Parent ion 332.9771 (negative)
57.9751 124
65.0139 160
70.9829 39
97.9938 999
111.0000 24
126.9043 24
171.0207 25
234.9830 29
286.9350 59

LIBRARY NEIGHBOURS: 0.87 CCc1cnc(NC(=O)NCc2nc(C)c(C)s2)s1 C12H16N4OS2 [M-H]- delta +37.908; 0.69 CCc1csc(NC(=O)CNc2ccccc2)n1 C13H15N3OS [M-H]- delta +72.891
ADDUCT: [M-H]-
FORMULA: C11H11ClN2O4S2
GROUPS: methoxy, sulfonamide, benzene ring, thiazole, aryl chloride
SMILES: COc1cc(S(=O)(=O)Nc2nccs2)c(OC)cc1Cl
NAME: 4-chloro-2,5-dimethoxy-N-(1,3-thiazol-2-yl)benzenesulfonamide
INSTRUMENT: Orbitrap ID-X
COLLISION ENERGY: NCE 60%
